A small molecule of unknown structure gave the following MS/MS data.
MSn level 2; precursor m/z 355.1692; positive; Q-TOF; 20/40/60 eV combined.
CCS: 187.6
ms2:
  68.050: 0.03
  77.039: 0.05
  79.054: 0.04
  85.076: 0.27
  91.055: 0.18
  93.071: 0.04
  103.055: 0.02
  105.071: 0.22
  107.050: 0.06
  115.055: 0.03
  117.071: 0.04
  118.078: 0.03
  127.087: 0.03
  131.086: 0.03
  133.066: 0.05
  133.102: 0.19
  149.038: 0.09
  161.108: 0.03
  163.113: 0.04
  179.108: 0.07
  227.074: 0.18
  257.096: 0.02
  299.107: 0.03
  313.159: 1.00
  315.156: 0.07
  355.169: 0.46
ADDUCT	[M+H]+
FORMULA	C17H26N2O4S
SMILES	COc1ccc(C(C)(C)C)cc1S(=O)(=O)N1CCN(C(C)=O)CC1
NAME	1-[4-(5-tert-butyl-2-methoxybenzenesulfonyl)piperazin-1-yl]ethan-1-one
